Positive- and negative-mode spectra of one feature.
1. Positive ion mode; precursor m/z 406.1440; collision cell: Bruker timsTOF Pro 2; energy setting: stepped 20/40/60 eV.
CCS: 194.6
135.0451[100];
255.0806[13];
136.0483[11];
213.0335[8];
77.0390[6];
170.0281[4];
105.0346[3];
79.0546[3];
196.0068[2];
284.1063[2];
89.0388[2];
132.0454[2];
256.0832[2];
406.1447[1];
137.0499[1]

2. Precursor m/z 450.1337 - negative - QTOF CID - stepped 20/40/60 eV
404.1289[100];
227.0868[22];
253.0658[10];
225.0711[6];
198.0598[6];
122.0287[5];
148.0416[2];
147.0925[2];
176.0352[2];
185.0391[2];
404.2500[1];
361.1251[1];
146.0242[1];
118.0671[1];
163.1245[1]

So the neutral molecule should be 405.1367 from 406.1440 as [M+H]+; 405.1355 from 450.1337 as [M+HCOO]-.
1. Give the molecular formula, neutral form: C19H23N3O5S
2. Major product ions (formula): from the [M+H]+ precursor, 170.0281 C7H8NO2S+; 135.0451 C8H7O2+; 105.0346 C7H5O+; 77.0390 C6H5+
3. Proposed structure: C(NC(=O)NCc1ccc2c(c1)OCO2)c1cccc(S(=O)(=O)NC(C)C)c1
